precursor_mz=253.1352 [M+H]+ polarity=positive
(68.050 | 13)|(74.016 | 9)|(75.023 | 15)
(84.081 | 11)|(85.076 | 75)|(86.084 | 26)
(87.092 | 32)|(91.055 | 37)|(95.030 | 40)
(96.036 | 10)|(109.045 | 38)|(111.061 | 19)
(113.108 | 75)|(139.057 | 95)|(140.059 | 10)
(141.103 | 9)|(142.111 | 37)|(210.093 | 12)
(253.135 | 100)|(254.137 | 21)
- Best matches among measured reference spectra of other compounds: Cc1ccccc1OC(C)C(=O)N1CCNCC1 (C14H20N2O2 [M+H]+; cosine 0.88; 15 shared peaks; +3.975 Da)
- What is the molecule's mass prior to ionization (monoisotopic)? 252.1274
- Which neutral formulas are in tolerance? C13H17FN2O2 (+2.1 ppm), C10H18F2N2O3 (-2.5 ppm), C6H14F2N8O (+8.2 ppm); 12 CHNOPSFCl formulas within 10 ppm
- Molecular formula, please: C13H17FN2O2
- Key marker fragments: 109.045 = fluorobenzyl
- Deduced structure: CC(Oc1ccccc1F)C(=O)N1CCNCC1
- Which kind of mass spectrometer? Bruker timsTOF Pro 2
- Energy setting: stepped 20/40/60 eV
- Collision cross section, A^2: 153.0
